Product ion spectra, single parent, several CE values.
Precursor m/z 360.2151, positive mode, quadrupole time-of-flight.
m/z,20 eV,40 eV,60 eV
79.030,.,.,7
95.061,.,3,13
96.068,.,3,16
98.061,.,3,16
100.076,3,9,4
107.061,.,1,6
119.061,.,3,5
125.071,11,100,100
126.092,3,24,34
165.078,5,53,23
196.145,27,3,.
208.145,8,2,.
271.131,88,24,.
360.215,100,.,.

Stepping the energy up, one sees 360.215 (C17H26N7O2+) lose its lead to 125.071 (C6H9N2O+).
Question: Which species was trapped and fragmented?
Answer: [M+H]+
Question: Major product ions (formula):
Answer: 271.131 C13H15N6O+, 196.145 C10H18N3O+, 165.078 C7H9N4O+, 126.092 C7H12NO+, 125.071 C6H9N2O+, 98.061 C5H8NO+, 96.068 C5H8N2+, 95.061 C5H7N2+
Question: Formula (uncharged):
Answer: C17H25N7O2
Question: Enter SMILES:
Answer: C(Nc1ccc(C(=O)NC)nn1)C1OCCN(CC)C1c1ccnn1C
Question: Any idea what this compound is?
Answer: 6-({[(2S,3S)-4-ethyl-3-(1-methyl-1H-pyrazol-5-yl)morpholin-2-yl]methyl}amino)-N-methylpyridazine-3-carboxamide
